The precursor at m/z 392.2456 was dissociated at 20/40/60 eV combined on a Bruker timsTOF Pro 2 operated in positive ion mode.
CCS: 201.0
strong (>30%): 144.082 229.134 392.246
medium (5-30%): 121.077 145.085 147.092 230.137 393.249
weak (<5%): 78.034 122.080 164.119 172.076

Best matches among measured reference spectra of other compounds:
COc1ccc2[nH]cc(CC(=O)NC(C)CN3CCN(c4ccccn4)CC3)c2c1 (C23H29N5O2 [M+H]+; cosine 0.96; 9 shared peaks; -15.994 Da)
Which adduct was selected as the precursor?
[M+H]+
Neutral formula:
C23H29N5O
How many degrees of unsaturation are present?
12
Deduced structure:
CC(CN1CCN(c2ccccn2)CC1)NC(=O)Cc1cn(C)c2ccccc12
